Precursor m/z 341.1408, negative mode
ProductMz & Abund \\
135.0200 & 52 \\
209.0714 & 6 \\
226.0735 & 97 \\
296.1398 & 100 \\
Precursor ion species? [M-H]-. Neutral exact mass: 342.1492. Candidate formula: C18H19FN4O2. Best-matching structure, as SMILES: CCN1C(=O)CC(CNC(=O)c2ccncc2F)C1c1cccnc1. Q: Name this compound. N-{[(2R,3S)-1-ethyl-5-oxo-2-(pyridin-3-yl)pyrrolidin-3-yl]methyl}-3-fluoropyridine-4-carboxamide. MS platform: Bruker timsTOF Pro 2. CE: 40 eV. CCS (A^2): 187.6.
